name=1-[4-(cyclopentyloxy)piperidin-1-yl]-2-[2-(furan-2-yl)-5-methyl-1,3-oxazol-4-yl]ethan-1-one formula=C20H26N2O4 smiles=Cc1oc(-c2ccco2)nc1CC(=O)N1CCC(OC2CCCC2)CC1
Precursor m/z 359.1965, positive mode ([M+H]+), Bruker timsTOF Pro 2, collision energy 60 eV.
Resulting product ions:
69.034;4%|84.082;30%|94.030;85%|95.014;44%|96.045;2%|97.029;3%|102.091;3%|162.056;100%|190.051;21%
